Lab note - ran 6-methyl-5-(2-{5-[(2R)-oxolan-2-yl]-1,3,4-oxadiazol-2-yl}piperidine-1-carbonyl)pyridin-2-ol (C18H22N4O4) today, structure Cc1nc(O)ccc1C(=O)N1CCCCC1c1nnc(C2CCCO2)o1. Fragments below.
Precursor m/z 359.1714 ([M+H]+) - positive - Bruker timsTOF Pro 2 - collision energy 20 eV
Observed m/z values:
peak 84.081 / 53
peak 136.040 / 100
peak 219.113 / 19
peak 224.140 / 27
peak 359.172 / 26
